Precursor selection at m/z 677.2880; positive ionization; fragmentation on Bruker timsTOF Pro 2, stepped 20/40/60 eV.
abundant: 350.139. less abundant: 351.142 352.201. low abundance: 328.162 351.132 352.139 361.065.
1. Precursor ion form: [2M+Na]+
2. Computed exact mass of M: 327.1495
3. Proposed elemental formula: C17H18FN5O
